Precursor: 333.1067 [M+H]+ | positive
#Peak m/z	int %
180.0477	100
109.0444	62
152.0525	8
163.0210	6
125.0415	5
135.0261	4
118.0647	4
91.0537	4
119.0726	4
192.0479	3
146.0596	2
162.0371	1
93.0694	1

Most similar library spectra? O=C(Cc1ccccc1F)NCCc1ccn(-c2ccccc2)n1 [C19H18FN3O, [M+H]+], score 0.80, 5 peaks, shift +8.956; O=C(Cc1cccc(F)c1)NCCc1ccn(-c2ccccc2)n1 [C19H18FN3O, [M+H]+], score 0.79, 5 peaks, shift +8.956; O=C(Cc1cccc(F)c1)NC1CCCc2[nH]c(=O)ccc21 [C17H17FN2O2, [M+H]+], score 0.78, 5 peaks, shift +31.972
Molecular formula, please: C17H17FN2O2S
Fingerprint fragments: 109.0444 = fluorobenzyl, 91.0537 = benzyl/tropylium
What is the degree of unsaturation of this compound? 10
Does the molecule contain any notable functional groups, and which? amide, benzene ring, thiophene, aryl fluoride
Predicted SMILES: NC(=O)c1c(NC(=O)Cc2ccc(F)cc2)sc2c1CCCC2
Which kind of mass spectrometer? Orbitrap ID-X
Energy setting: 60% (normalized)
